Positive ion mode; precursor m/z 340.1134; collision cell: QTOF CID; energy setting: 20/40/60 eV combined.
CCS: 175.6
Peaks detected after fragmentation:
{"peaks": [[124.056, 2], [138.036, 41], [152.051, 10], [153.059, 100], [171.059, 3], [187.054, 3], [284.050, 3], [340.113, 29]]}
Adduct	[M+H]+
Neutral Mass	339.1053
Formula	C15H18FN3O3S
Rdbe	8
Smiles	CCC(C)n1cnc(S(=O)(=O)N2CCOc3cccc(F)c32)c1
Name	4-{[1-(butan-2-yl)-1H-imidazol-4-yl]sulfonyl}-5-fluoro-3,4-dihydro-2H-1,4-benzoxazine
